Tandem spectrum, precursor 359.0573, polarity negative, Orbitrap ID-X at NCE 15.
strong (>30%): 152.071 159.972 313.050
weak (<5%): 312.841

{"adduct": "[M+HCOO]-", "neutral_losses": "CH2O2 (formic acid from the adduct) to 313.050", "formula": "C14H16Cl2N2O2", "groups": "amide, benzene ring, aryl chloride", "smiles": "NC(=O)C1CCCCC1C(=O)Nc1ccc(Cl)c(Cl)c1", "name": "Lu AF21934"}
